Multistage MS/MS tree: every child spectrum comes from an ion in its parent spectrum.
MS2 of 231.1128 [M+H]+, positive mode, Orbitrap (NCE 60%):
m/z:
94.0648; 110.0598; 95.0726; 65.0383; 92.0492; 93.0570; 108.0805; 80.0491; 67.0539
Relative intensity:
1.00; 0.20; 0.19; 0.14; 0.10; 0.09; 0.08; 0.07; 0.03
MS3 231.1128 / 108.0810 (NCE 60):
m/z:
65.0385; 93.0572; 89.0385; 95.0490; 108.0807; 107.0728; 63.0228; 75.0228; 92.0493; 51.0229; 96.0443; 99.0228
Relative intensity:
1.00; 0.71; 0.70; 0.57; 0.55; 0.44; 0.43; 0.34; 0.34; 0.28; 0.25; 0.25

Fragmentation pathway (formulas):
C13H15N2O2+, minus C6H5NO2 gives C7H10N+
formula	C13H14N2O2
smiles	Cc1cc(C(=O)O)c(C)n1Cc1ccccn1
name	2,5-dimethyl-1-(pyridin-2-ylmethyl)-1H-pyrrole-3-carboxylic acid
